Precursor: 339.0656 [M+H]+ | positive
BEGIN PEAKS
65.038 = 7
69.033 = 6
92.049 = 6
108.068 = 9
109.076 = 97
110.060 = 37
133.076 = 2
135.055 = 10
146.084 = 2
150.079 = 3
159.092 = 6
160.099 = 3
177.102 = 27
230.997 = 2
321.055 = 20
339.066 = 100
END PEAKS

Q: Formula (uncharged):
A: C16H16Cl2N2O2
Q: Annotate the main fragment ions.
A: 321.055 C16H15Cl2N2O+; 177.102 C10H13N2O+; 109.076 C6H9N2+
Q: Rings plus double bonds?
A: 9
Q: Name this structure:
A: 4-(2,4-dichlorophenoxy)-N-(5-methylpyridin-2-yl)butanamide
Q: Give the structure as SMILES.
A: c1c(Cl)ccc(OCCCC(=O)Nc2ccc(C)cn2)c1Cl
Q: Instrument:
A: Orbitrap ID-X
Q: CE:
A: NCE 20/30/60 merged
